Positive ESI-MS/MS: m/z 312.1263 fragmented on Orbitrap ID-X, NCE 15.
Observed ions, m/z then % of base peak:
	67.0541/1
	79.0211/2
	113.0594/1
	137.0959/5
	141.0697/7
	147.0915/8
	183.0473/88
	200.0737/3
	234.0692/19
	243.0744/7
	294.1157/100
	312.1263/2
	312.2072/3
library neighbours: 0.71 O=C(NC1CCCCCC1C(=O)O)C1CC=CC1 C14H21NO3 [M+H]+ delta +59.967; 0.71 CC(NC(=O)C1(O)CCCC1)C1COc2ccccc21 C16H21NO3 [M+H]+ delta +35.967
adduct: [M+H]+
candidate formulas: C15H21NO4S (-0.3 ppm), C14H19FN3O2P (-2.8 ppm), C8H18FN7O3S (+4.6 ppm), C10H16F3N5O3 (-4.8 ppm); 19 CHNOPSFCl formulas within 5 ppm
formula: C15H21NO4S
fragments: 294.1157 C15H20NO3S+; 200.0737 C9H14NO2S+; 183.0473 C9H11O2S+
groups: carboxylic acid, sulfonamide, benzene ring
smiles: CC(C)c1ccc(S(=O)(=O)NC2CCC(C(=O)O)C2)cc1
